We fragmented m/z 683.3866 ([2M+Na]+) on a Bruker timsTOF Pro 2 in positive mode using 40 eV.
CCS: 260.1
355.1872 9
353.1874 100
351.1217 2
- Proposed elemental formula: C16H30N2O3S
